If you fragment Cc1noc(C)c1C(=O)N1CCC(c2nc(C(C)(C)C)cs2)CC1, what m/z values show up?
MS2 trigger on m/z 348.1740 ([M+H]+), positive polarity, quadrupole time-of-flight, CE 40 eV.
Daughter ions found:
ms2 = {82.029: 66, 124.040: 100, 225.143: 11, 348.172: 2}
Collision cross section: 180.1
